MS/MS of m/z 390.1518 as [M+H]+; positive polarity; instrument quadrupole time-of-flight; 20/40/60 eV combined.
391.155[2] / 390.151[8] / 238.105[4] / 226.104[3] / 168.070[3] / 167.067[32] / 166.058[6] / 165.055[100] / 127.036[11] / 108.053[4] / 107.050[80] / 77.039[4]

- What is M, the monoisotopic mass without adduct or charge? 389.1439
- Formulas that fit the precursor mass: C21H21F2NO4 (+1.7 ppm), C17H20FN7OS (+2.9 ppm), C15H22F2N5O3P (+4.3 ppm), C18H25F2NO4S (-7.0 ppm), C15H20N9O2P (-8.3 ppm); 106 CHNOPSFCl formulas within 10 ppm
- Which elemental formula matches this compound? C21H21F2NO4
- Annotate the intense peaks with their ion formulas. 167.067 C10H9F2+; 165.055 C9H9O3+; 107.050 C7H7O+
- The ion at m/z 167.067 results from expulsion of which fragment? C11H13NO4
- Detected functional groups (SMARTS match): carboxylic acid; amide; benzene ring; aryl fluoride
- Structure, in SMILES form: CN(Cc1ccc(OCC(=O)O)cc1)C(=O)C1(c2c(F)cccc2F)CCC1
